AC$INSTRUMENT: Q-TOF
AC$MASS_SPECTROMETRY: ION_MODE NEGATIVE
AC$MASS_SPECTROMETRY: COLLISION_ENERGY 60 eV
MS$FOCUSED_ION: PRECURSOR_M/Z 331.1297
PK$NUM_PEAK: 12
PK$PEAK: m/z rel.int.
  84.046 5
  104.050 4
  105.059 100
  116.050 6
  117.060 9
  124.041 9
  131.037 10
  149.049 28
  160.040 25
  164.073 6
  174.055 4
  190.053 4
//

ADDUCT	[M-H]-
NEUTRAL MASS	332.1372
PRECURSOR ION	C17H19N2O5-
FRAGMENTS	160.040 C9H6NO2-; 149.049 C8H7NO2-; 124.041 C6H6NO2-; 117.060 C8H7N-; 105.059 C7H7N-
FORMULA	C17H20N2O5
RDBE	9
GROUPS	ester, amide, lactam, methoxy, benzene ring
SMILES	COC(=O)c1ccc2c(c1)CCC(NC(=O)C1(C)COC1)C(=O)N2
NAME	methyl 3-(3-methyloxetane-3-amido)-2-oxo-2,3,4,5-tetrahydro-1H-1-benzazepine-7-carboxylate
